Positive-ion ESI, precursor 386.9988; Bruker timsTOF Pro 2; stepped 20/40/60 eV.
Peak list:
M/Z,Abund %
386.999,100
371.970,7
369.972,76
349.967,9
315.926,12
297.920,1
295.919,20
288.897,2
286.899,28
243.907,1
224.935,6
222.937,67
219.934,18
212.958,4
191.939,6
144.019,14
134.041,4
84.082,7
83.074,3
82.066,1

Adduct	[M+H]+
Neutral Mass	385.9911
Precursor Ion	C12H15BrF3N2O2S+
Fragments	369.972 C12H12BrF3NO2S+, 286.899 C7H3BrF3O2S+, 222.937 C7H3BrF3+
Neutral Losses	H3N (ammonia) to 369.972
Formula	C12H14BrF3N2O2S
Rdbe	5
Groups	primary amine; sulfonamide; benzene ring; pyrrolidine; trifluoromethyl; aryl bromide
Name	1-{1-[4-bromo-2-(trifluoromethyl)benzenesulfonyl]pyrrolidin-2-yl}methanamine
Smiles	N1(S(=O)(=O)c2ccc(Br)cc2C(F)(F)F)CCCC1CN
